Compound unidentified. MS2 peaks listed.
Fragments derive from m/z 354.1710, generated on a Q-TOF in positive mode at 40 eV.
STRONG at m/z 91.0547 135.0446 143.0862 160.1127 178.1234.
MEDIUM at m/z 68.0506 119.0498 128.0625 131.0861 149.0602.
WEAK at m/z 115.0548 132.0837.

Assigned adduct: [M+H]+. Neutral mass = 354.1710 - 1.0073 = 353.1637 Da.
Against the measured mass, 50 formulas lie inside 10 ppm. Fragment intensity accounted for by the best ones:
C18H24FNO5 -0.4 ppm, 97%
C14H23N7O2S +0.9 ppm, 97%
C21H23NO4 +2.9 ppm, 97%
C16H24ClN5O2 +5.3 ppm, 97%
Parsimony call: C21H23NO4 (+2.9 ppm, RDBE 11) beats C18H24FNO5, which covers the fragments equally but needs more heteroatom kinds.
Fragment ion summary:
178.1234 C11H16NO+, loss of C10H8O3
160.1127 C11H14N+, loss of C10H10O4
149.0602 C9H9O2+, loss of C12H15NO2
143.0862 C11H11+, loss of C10H13NO4
135.0446 C8H7O2+, loss of C13H17NO2
131.0861 C10H11+, loss of C11H13NO4
128.0625 C10H8+, loss of C11H16NO4
91.0547 C7H7+, loss of C14H17NO4; benzyl/tropylium
68.0506 C4H6N+, loss of C17H18O4
The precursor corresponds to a C21H23NO4 species with structure O=C(CCc1cccc2c1OCO2)N1CCC(CO)(c2ccccc2)C1.
